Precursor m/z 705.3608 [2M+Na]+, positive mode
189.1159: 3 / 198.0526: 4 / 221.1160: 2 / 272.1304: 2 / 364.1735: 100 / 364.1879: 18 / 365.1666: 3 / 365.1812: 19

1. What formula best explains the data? C18H23N5O2
2. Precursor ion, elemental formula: C36H46N10NaO4+
3. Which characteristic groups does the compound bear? amide, benzene ring, piperidine
4. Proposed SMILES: CN(CC(=O)N1CCC(c2nncn2C)CC1)C(=O)c1ccccc1
5. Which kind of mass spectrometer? Bruker timsTOF Pro 2
6. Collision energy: 60 eV
